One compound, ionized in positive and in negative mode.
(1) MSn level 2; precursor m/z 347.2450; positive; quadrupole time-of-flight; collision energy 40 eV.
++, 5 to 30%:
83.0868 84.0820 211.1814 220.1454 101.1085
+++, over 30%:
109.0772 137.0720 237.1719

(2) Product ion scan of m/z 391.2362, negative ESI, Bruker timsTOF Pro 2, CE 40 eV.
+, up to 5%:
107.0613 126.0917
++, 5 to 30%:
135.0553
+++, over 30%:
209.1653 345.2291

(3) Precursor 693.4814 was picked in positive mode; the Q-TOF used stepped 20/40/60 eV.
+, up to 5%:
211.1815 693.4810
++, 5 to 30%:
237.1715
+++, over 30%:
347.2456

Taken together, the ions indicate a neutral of 346.2377 from 347.2450 as [M+H]+; 346.2380 from 391.2362 as [M+HCOO]-; 346.2371 from 693.4814 as [2M+H]+.
1. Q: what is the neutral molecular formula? C19H30N4O2
2. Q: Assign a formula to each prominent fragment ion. from the [M+HCOO]- precursor, 345.2291 C19H29N4O2-, 209.1653 C12H21N2O-, 135.0553 C7H7N2O-, 126.0917 C7H12NO-, 107.0613 C6H7N2-
3. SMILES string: Cc1n[nH]c(C)c1CC(=O)N1CCC(NC(=O)C2CCCCC2)CC1
4. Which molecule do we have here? N-{1-[2-(3,5-dimethyl-1H-pyrazol-4-yl)acetyl]piperidin-4-yl}cyclohexanecarboxamide
